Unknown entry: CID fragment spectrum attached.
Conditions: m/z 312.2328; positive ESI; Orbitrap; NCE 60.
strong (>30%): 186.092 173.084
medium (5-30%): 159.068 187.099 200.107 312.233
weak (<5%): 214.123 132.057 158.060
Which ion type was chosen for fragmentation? [M+H]+. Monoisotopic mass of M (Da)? 311.2249. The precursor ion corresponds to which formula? C21H30NO+. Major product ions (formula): 200.107 C13H14NO+, 187.099 C12H13NO+, 186.092 C12H12NO+, 173.084 C11H11NO+, 159.068 C10H9NO+. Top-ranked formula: C21H29NO. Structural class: Organoheterocyclic compounds > Quinolines and derivatives > Quinolones and derivatives. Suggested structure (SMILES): CCCCC=CCCCCCc1cc(=O)c2ccccc2n1C. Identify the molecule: (Z)-1-Methyl-2-(undec-6-enyl)quinolin-4(1H)-one.
